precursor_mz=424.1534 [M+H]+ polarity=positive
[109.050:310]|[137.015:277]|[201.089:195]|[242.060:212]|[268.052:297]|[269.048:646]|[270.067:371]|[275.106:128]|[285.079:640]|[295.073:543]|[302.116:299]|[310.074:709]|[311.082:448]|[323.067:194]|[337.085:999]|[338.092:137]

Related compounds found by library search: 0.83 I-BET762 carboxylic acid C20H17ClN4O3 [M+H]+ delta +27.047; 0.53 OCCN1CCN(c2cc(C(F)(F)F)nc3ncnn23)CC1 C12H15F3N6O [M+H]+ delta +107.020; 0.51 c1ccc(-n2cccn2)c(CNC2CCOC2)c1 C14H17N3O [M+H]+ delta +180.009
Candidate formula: C22H22ClN5O2
Loss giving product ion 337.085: C4H9NO
What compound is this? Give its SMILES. c1cc(C2=NC(CC(=O)NCC)c3nnc(C)n3-c3ccc(OC)cc32)ccc1Cl
Instrument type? Orbitrap ID-X
Energy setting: NCE 60%
